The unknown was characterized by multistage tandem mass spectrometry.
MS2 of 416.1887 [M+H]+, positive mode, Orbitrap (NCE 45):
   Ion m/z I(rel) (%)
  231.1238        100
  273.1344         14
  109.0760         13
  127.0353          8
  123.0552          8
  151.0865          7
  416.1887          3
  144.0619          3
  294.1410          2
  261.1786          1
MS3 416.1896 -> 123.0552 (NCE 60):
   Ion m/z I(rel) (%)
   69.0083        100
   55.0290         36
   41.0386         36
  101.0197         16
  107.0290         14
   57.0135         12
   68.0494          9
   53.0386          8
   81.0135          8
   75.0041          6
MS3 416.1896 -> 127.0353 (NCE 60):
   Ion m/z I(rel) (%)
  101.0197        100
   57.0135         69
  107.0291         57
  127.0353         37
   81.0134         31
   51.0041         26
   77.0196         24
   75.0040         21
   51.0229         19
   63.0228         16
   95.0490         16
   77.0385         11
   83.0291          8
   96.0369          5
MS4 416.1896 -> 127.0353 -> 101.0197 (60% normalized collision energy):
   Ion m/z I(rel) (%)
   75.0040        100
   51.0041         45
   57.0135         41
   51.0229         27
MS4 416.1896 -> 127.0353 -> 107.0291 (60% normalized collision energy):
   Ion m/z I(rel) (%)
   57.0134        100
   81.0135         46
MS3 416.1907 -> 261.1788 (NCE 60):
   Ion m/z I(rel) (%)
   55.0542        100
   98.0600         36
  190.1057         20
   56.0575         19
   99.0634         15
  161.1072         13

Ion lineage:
C21H24F2N5O2+ -(C15H17F2N3O)-> C6H7N2O+
C21H24F2N5O2+ -(C14H19N5O2)-> C7H5F2+ -(C2H2)-> C5H3F2+
C21H24F2N5O2+ -(C14H19N5O2)-> C7H5F2+ -(FH)-> C7H4F+
- Neutral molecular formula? C21H23F2N5O2
- What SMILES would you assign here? c1(C)c(C)[nH]c(-n2nc(C)c(CCC(=O)NCc3c(F)cccc3F)c2C)nc1=O
